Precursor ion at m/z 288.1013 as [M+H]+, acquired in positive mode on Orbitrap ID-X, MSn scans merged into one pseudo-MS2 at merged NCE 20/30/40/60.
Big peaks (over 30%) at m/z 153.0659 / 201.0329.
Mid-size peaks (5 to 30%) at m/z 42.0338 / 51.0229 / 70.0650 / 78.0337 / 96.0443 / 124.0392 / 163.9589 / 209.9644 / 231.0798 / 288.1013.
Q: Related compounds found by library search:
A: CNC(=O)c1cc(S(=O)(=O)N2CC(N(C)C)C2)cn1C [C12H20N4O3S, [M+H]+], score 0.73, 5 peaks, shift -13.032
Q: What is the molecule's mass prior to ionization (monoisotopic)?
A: 287.0940
Q: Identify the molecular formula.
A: C11H17N3O4S
Q: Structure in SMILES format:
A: O=S(=O)(c1cc(C(=O)NC)n(C)c1)N1CC(CO)C1
